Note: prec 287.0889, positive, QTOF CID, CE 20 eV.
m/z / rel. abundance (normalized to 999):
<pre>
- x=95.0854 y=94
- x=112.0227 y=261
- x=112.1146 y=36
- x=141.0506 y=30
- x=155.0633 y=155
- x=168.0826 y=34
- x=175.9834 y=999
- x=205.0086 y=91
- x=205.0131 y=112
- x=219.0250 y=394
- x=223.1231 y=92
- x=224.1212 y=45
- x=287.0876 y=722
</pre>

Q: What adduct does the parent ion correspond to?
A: [M+H-CH3OH]+
Q: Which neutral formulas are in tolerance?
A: C13H22N2O3S2 (+2.1 ppm), C7H20Cl2N8O2 (-2.5 ppm), C21H15FO2 (+7.0 ppm); 60 CHNOPSFCl formulas within 10 ppm
Q: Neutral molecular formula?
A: C13H22N2O3S2
Q: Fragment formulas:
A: 219.0250 C7H11N2O2S2+; 205.0086 C6H9N2O2S2+; 175.9834 C5H6NO2S2+; 112.0227 C5H6NS+; 95.0854 C7H11+
Q: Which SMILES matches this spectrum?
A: CCc1ncc(S(=O)(=O)N2CCCC(C)(OC)CC2)s1
